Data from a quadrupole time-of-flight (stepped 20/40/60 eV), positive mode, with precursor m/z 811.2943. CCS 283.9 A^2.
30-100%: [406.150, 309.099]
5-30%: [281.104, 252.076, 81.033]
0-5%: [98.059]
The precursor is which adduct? [2M+H]+. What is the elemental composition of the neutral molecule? C21H19N5O4. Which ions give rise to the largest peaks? 309.099 C16H13N4O3+, 252.076 C14H10N3O2+, 81.033 C5H5O+. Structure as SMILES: Cn1c(=O)[nH]c2ncc(-c3cccc(C(=O)NCC(=O)NCc4ccco4)c3)cc21.
